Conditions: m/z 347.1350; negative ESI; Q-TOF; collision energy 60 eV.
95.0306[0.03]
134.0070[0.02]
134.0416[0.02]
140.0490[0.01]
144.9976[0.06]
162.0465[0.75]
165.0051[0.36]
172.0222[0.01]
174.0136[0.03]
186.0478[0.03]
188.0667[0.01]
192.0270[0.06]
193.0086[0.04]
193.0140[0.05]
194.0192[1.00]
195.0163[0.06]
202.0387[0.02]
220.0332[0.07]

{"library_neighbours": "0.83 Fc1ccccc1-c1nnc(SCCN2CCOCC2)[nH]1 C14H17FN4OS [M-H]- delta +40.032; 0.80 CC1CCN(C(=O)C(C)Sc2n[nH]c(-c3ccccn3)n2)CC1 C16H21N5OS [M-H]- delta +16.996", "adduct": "[M-H]-", "formula": "C17H21FN4OS", "fragments": "194.0192 C8H5FN3S-; 174.0136 C8H4N3S-; 162.0465 C8H5FN3-; 95.0306 C6H4F-", "groups": "amide, thioether, benzene ring, piperidine, aryl fluoride", "smiles": "C1CC(C)CCN1C(=O)C(C)Sc1nc(-c2ccccc2F)n[nH]1"}
